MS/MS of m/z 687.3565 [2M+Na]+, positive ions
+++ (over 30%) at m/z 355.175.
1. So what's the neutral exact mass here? 332.1848
2. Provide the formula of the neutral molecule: C17H24N4O3
3. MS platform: Bruker timsTOF Pro 2
4. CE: 60 eV
5. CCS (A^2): 258.4
